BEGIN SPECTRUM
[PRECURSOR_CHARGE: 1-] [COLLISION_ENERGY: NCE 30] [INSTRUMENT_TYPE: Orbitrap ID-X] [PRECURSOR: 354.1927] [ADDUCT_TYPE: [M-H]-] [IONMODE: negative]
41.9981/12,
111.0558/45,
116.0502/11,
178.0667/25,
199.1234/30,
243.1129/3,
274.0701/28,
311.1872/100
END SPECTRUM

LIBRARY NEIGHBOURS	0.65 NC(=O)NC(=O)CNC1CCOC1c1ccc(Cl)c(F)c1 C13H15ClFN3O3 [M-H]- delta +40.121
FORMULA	C19H25N5O2
FRAGMENTS	311.1872 C18H23N4O-, 199.1234 C13H15N2-, 111.0558 C5H7N2O-, 41.9981 CNO-
DIAGNOSTIC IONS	41.9981 = cyanate
SMILES	CC(C)(C)c1nn(-c2ccccc2)cc1C(=O)NC1CCN(C(N)=O)C1
